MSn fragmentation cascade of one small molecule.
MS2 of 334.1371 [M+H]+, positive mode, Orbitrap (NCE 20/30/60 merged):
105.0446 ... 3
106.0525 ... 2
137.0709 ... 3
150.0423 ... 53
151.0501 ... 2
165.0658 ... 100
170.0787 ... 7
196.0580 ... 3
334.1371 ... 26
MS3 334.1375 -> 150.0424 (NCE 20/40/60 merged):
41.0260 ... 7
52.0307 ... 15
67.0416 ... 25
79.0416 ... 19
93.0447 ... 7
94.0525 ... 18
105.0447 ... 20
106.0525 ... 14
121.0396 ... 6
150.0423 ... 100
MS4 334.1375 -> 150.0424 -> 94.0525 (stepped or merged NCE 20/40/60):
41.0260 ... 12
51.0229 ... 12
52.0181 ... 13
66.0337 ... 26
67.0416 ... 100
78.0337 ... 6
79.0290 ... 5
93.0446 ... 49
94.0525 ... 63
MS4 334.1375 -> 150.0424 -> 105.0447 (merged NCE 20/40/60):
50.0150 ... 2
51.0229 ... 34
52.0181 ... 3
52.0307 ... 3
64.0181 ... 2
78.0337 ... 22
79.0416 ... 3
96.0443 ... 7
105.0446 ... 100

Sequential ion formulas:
C14H19F3N3O3+ -(C7H13F3NO)-> C7H6N2O2+ -(C2O2)-> C5H6N2+
C14H19F3N3O3+ -(C7H13F3NO)-> C7H6N2O2+ -(CHO2)-> C6H5N2+
Formula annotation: C14H18F3N3O3. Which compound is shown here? 4-hydroxy-N-(2-methoxy-5-methylpyridin-3-yl)-4-(trifluoromethyl)piperidine-1-carboxamide. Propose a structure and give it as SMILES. COc1ncc(C)cc1NC(=O)N1CCC(O)(C(F)(F)F)CC1.
